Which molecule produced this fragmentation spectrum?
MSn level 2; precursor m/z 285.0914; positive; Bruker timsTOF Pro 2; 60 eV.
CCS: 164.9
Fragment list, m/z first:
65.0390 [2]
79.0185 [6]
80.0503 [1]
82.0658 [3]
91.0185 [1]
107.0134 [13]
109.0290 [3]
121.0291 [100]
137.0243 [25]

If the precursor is [M+H]+, then M = 285.0914 - 1.0073 = 284.0841 Da.
Neutral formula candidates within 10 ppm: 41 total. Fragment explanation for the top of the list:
C10H10F2N6O2 +2.8 ppm, 100%
C12H16N2O4S +3.7 ppm, 100%
C15H13ClN4 +4.4 ppm, 100%
C9H14F2N2O6 +7.5 ppm, 100%
C9H12N6O5 -9.8 ppm, 100%
C12H16N2O4S and C15H13ClN4 explain the fragments about equally well. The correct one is C12H16N2O4S (+3.7 ppm, RDBE 6).
Diagnostic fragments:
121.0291 C7H5O2+, loss of C5H12N2O2S
109.0290 C6H5O2+, loss of C6H12N2O2S
107.0134 C6H3O2+, loss of C6H14N2O2S
79.0185 C5H3O+, loss of C7H14N2O3S
So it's NC1CCCN(S(=O)(=O)c2ccc3c(c2)OCO3)C1, which fits C12H16N2O4S.
